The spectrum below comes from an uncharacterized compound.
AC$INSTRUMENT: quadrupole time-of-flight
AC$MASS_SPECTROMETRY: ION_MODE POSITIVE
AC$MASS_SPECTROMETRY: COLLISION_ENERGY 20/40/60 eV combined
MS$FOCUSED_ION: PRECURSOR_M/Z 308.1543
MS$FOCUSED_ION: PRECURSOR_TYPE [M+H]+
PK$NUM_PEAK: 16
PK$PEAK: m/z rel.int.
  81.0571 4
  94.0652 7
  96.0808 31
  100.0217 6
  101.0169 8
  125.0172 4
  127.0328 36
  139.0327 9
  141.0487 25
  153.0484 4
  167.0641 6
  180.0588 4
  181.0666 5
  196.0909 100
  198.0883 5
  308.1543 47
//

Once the [M+H]+ adduct is accounted for, M = 308.1543 - 1.0073 = 307.1470 Da.
23 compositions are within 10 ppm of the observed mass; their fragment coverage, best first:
C14H21N5OS +1.1 ppm, 98%
C11H22FN5O2S -2.6 ppm, 96%
C12H26N3O2PS -4.3 ppm, 96%
C13H23ClFN3O2 +2.4 ppm, 79%
C11H19F2N5O3 +4.6 ppm, 59%
Result: C14H21N5OS explains the most MS/MS signal at +1.1 ppm, RDBE 7.
Diagnostic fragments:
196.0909 C9H14N3S+, loss of C5H8N2O
167.0641 C8H11N2S+, loss of C6H11N3O
153.0484 C7H9N2S+, loss of C7H13N3O
141.0487 C6H9N2S+, loss of C8H13N3O
139.0327 C6H7N2S+, loss of C8H15N3O
127.0328 C5H7N2S+, loss of C9H15N3O
101.0169 C3H5N2S+, loss of C11H17N3O
96.0808 C6H10N+, loss of C8H12N4OS
94.0652 C6H8N+, loss of C8H14N4OS
These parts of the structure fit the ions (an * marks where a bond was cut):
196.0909 *CN1CCN(c2nccs2)C(C)C1
167.0641 *CCN(c1nccs1)C(C)C*
101.0169 *N(*)c1nccs1
Thus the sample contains 2-methyl-4-{[5-(propan-2-yl)-1,2,4-oxadiazol-3-yl]methyl}-1-(1,3-thiazol-2-yl)piperazine (C14H21N5OS), drawn as CC(C)c1nc(CN2CCN(c3nccs3)C(C)C2)no1.
